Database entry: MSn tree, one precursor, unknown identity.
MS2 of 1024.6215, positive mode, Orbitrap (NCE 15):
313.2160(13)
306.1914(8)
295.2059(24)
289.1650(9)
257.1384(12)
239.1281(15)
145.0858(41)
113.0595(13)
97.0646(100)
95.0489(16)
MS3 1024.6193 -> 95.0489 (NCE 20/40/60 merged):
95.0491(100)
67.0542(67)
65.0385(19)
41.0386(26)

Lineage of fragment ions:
C54H90NO17+ -(C48H83NO16)-> C6H7O+
{"adduct": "[M+NH4]+", "formula": "C54H86O17", "np_class": "Terpenoids; Steroids", "smiles": "C12CC(OC(=O)C(C)=CC)C3(C)C(C(C)=O)CCC3(O)C1CC=C1CC(OC3CC(OC)C(OC4CC(OC)C(OC5CC(OC)C(OC6CC(OC)C(O)C(C)O6)C(C)O5)C(C)O4)C(C)O3)CCC12C"}
